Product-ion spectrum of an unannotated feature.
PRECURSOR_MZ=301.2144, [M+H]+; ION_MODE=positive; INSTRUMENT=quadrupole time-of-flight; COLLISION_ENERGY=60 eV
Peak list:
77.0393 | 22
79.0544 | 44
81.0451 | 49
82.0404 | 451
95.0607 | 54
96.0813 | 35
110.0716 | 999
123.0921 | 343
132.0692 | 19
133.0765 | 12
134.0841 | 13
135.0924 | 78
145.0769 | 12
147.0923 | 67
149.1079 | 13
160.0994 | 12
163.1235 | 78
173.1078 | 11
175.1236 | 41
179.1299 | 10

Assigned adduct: [M+H]+. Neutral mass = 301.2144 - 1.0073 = 300.2071 Da.
Even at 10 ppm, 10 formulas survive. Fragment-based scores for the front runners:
C13H25FN6O -0.9 ppm, 92%
C16H24N6 +2.9 ppm, 98%
C13H28N6S -8.3 ppm, 92%
Preferred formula C16H24N6 -- +2.9 ppm, RDBE 8, strongest fragment support.
Subformula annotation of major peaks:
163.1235 C10H15N2+, loss of C6H10N4
135.0924 C8H11N2+, loss of C8H14N4
123.0921 C7H11N2+, loss of C9H14N4
110.0716 C5H8N3+, loss of C11H17N3
82.0404 C3H4N3+, loss of C13H21N3
This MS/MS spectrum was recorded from CCn1cc(CN2CCCC2c2nc3c([nH]2)CCCC3)nn1, which has the formula C16H24N6.
